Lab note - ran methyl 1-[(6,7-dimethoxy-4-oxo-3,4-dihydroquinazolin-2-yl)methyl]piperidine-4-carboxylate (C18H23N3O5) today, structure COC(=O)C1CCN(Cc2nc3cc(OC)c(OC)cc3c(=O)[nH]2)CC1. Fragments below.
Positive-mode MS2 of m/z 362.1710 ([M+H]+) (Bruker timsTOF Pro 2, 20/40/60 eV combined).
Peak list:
81.0336[69] = C5H5O+
96.0811[49] = C6H10N+
113.0601[308] = C6H9O2+
156.1027[999] = C8H14NO2+
189.0664[40] = C10H9N2O2+
190.0509[30] = C10H8NO3+
192.0648[56]
219.0771[93] = C11H11N2O3+
330.1455[34] = C17H20N3O4+
362.1717[756] = C18H24N3O5+
